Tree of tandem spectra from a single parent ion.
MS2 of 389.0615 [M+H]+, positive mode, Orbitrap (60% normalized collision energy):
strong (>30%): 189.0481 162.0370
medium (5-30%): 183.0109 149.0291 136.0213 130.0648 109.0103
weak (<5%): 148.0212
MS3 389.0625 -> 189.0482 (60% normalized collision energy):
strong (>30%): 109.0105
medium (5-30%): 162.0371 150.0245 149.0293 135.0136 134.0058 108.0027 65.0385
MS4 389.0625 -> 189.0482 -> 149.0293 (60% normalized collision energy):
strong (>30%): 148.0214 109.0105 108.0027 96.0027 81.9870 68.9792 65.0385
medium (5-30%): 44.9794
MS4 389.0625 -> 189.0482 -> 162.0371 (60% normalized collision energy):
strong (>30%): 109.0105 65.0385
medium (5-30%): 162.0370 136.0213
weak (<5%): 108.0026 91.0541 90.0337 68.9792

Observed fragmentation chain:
C18H17N2O4S2+ -(C8H8O4S)-> C10H9N2S+ -(C2H2N)-> C8H7NS+
C18H17N2O4S2+ -(C8H8O4S)-> C10H9N2S+ -(CHN)-> C9H8NS+
{"formula": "C18H16N2O4S2", "smiles": "CS(=O)(=O)c1cccc(C(=O)OC2CN(c3nc4ccccc4s3)C2)c1"}
